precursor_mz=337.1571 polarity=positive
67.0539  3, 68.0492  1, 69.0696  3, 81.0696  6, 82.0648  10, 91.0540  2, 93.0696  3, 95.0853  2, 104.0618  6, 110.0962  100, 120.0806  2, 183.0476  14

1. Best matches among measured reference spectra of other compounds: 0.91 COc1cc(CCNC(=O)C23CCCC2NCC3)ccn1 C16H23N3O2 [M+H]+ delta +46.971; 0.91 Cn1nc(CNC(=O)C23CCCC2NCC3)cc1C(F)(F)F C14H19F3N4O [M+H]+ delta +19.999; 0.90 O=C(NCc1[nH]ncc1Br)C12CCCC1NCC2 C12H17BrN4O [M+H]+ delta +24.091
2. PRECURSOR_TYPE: [M+H]+
3. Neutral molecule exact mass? 336.1508
4. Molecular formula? C17H24N2O3S
5. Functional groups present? amide, sulfone, secondary amine, benzene ring, pyrrolidine
6. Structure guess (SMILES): C12(C(=O)NCCc3ccccc3S(C)(=O)=O)CCCC1NCC2
7. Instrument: Orbitrap ID-X
8. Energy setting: NCE 60
